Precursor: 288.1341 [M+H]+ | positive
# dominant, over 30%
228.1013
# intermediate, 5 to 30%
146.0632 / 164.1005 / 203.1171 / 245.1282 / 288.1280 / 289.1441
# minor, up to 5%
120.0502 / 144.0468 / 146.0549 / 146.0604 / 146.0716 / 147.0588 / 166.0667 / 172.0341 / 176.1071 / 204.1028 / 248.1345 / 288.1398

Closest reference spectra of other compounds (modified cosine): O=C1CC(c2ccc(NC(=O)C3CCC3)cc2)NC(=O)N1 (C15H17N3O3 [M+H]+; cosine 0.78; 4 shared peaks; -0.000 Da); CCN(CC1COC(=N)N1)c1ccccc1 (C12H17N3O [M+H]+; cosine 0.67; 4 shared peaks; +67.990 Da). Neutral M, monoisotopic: 287.1270. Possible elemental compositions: C15H17N3O3 (-0.6 ppm), C9H18N7O2P (+3.0 ppm), C12H18FN3O4 (-4.6 ppm), C13H16F3N3O (+7.9 ppm); 26 CHNOPSFCl formulas within 10 ppm. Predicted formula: C15H17N3O3. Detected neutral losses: CHNO (isocyanic acid) to 245.1282. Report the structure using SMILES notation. CC1CC1C(=O)Nc1ccc(C2CC(=O)NC(=O)N2)cc1. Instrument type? Bruker timsTOF Pro 2. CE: 20 eV. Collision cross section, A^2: 176.5.
